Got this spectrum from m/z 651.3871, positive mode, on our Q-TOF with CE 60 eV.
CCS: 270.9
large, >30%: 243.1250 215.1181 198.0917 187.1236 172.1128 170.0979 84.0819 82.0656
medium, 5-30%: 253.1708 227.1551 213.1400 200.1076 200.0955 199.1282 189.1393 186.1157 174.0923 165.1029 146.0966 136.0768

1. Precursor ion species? [2M+H]+
2. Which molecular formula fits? C18H23N5O
3. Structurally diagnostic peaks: 84.0819 = tetrahydropyridinium (piperidine type)
4. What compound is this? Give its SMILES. Cc1ccc2c(c1)N(C(=O)c1nnn(C3CCNCC3)c1C)CC2
5. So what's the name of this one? 6-methyl-1-[5-methyl-1-(piperidin-4-yl)-1H-1,2,3-triazole-4-carbonyl]-2,3-dihydro-1H-indole
